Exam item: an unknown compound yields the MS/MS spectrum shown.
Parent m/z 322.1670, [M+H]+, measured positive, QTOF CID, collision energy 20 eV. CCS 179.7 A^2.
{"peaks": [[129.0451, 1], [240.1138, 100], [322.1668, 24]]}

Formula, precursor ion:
C18H20N5O+
Which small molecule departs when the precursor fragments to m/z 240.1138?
C4H6N2
Top-ranked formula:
C18H19N5O
What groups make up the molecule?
amide, benzene ring, pyrrolidine, pyrazole
Putative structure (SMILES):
Cc1cnn(CC2CCCN2C(=O)c2cnc3ccccc3n2)c1
Compound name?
2-{2-[(4-methyl-1H-pyrazol-1-yl)methyl]pyrrolidine-1-carbonyl}quinoxaline
